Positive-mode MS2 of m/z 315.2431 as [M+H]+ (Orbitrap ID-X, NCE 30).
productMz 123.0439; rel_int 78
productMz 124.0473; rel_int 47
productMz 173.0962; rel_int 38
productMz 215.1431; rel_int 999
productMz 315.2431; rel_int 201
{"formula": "C20H30N2O", "fragments": "215.1431 C15H19O+; 173.0962 C12H13O+", "smiles": "CN1CCN(CCCC(=O)c2ccc(C3CCCC3)cc2)CC1"}
